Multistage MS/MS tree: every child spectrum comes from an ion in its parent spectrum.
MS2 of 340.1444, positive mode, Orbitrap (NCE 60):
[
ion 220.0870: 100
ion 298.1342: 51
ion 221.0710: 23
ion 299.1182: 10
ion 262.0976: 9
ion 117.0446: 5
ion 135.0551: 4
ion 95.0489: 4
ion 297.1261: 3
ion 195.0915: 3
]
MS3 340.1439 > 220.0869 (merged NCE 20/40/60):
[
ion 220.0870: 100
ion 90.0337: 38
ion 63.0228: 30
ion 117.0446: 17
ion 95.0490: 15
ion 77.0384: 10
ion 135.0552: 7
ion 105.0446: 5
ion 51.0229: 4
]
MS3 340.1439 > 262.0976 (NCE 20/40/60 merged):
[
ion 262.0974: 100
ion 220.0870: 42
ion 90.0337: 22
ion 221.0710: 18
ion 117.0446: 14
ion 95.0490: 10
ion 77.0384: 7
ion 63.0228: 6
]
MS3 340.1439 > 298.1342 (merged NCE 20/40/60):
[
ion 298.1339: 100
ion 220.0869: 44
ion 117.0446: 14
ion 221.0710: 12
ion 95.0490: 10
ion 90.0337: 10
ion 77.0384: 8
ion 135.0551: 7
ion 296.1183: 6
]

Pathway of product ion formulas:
C22H18N3O+ -(C8H8O)-> C14H10N3+
C22H18N3O+ -(C6H6)-> C16H12N3O+
C22H18N3O+ -(C2H2O)-> C20H16N3+
ADDUCT: [M+H]+
FORMULA: C22H17N3O
SMILES: CC(=O)Nc1ccc2nc(-c3ccccc3)c(-c3ccccc3)nc2c1
NAME: N-(2,3-diphenyl-6-quinoxalinyl)acetamide
